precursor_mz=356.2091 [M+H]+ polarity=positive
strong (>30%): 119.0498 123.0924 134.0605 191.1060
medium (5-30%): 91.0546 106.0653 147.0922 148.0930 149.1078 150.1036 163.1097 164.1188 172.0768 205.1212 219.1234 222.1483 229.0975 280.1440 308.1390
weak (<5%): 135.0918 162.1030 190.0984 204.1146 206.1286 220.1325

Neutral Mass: 355.2008
Formula: C19H25N5O2
Smiles: Cc1nn(C)c(C)c1C1C(NCc2cccc(C(N)=O)c2)CC(=O)N1C
Instrument: Bruker timsTOF Pro 2
Collision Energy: 40 eV
Ccs: 178.7
